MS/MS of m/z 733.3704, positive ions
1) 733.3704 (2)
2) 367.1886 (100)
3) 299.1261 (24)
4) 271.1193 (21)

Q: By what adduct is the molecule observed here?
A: [2M+H]+
Q: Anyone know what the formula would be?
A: C19H22N6O2
Q: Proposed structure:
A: Cn1ccc(-c2noc(C3CCc4nnn(C5CCCC5)c4C3)n2)cc1=O
Q: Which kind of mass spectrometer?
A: Bruker timsTOF Pro 2
Q: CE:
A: stepped 20/40/60 eV
Q: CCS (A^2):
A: 250.5
